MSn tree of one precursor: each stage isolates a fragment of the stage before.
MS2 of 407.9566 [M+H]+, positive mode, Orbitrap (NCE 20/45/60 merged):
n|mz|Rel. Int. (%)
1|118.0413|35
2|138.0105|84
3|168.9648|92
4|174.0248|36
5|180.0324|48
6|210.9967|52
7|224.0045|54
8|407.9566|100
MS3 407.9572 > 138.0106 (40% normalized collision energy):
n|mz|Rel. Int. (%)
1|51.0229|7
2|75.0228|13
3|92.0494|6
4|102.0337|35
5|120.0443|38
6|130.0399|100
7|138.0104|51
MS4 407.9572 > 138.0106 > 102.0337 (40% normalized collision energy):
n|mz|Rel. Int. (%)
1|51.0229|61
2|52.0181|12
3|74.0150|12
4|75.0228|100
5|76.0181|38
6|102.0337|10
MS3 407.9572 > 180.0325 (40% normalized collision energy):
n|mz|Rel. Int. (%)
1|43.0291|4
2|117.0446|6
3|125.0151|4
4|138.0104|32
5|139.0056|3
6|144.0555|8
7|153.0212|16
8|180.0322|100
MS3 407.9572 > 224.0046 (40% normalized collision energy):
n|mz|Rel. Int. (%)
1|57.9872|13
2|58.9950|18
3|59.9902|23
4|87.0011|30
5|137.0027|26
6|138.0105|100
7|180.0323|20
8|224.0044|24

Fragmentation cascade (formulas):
C16H12BrClN3OS+ -(C8H5BrOS)-> C8H7ClN3+
C16H12BrClN3OS+ -(C7H5BrO)-> C9H7ClN3S+
Question: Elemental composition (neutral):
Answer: C16H11BrClN3OS
Question: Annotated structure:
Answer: O=C(CSc1n[nH]c(-c2ccccc2Cl)n1)c1ccc(Br)cc1
